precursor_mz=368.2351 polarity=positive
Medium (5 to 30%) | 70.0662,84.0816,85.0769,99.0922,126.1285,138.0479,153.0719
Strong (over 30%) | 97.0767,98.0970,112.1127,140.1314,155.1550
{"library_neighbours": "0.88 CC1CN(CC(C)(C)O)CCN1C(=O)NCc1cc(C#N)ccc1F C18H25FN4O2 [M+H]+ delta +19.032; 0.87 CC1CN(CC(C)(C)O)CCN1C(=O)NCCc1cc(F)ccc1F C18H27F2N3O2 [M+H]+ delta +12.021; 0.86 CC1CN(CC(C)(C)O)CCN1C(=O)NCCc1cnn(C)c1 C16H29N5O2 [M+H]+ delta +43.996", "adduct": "[M+H]+", "candidate_formulas": "C12H30FN9OS (0.0 ppm), C19H30FN3O3 (+1.9 ppm), C19H30F5N (-5.5 ppm), C12H33N9S2 (-6.0 ppm), C18H38ClNO2S (-9.1 ppm); 32 CHNOPSFCl formulas within 10 ppm", "formula": "C19H30FN3O3", "fragments": "155.1550 C9H19N2+, 140.1314 C8H16N2+, 112.1127 C7H14N+, 98.0970 C6H12N+, 97.0767 C5H9N2+", "smiles": "COc1ccc(CCNC(=O)N2CCN(CC(C)(C)O)CC2C)cc1F", "name": "N-[2-(3-fluoro-4-methoxyphenyl)ethyl]-4-(2-hydroxy-2-methylpropyl)-2-methylpiperazine-1-carboxamide", "instrument": "Bruker timsTOF Pro 2", "collision_energy": "60 eV", "ccs": "179.0"}
